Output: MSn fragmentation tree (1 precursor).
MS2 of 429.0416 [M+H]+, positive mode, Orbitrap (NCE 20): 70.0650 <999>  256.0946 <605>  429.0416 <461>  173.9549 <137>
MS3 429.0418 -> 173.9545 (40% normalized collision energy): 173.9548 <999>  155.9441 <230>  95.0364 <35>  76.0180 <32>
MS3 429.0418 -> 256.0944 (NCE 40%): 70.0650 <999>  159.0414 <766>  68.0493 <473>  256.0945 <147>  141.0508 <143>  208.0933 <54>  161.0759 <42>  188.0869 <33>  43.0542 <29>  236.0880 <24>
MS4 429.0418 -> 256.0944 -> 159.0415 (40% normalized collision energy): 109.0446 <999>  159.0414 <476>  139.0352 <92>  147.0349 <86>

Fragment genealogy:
C18H17BrF3N2O2+ -(C13H12F3NO)-> C5H5BrNO+
C18H17BrF3N2O2+ -(C5H4BrNO)-> C13H13F3NO+ -(C5H7NO)-> C8H6F3+
Q: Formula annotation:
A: C18H16BrF3N2O2
Q: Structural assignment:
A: O=C(Cc1cccc(C(F)(F)F)c1)N1CCC(Oc2ccc(Br)cn2)C1
